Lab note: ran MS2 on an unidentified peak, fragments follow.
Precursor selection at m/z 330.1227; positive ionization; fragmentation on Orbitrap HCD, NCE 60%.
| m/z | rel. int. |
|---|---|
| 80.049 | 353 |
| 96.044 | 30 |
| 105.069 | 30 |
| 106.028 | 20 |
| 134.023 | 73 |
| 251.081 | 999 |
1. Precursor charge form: [M+H]+
2. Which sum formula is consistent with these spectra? C20H15N3O2
3. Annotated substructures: amide, benzene ring, pyridine
4. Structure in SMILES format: Cc1cccc(-c2nc3cc(NC(=O)c4ccccn4)ccc3o2)c1
